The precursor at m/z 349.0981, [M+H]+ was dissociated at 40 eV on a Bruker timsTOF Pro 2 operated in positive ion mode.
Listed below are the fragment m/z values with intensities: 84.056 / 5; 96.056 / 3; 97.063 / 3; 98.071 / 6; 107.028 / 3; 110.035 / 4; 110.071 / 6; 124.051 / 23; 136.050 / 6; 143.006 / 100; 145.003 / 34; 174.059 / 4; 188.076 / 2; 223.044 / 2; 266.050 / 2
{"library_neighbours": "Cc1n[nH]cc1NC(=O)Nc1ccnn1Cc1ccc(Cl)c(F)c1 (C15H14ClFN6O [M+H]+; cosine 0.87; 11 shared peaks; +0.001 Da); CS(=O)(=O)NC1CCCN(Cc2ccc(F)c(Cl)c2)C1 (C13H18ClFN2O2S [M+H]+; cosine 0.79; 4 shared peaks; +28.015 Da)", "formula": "C15H14ClFN6O", "fragments": "174.059 C10H7FN2+; 143.006 C7H5ClF+; 124.051 C5H6N3O+; 98.071 C4H8N3+; 84.056 C3H6N3+", "name": "1-{1-[(4-chloro-3-fluorophenyl)methyl]-1H-pyrazol-5-yl}-3-(1-methyl-1H-pyrazol-4-yl)urea", "smiles": "Cn1cc(NC(=O)Nc2ccnn2Cc2ccc(Cl)c(F)c2)cn1"}
